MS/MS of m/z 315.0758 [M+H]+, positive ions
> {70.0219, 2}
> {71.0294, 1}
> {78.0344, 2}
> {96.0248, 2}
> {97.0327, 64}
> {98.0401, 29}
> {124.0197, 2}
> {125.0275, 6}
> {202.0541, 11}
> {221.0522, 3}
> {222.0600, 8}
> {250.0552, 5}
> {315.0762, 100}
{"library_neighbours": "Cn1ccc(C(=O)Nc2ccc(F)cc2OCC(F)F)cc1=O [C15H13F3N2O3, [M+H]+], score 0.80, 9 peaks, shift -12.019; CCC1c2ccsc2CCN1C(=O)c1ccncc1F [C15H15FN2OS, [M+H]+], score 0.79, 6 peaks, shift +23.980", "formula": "C14H10F4N2O2", "fragments": "202.0541 C11H7FN2O+, 98.0401 C5H5FN+, 97.0327 C5H4FN+", "smiles": "O=C(Nc1ccc(F)cc1OCC(F)F)c1ccncc1F", "instrument": "Bruker timsTOF Pro 2", "collision_energy": "stepped 20/40/60 eV", "ccs": "170.0"}
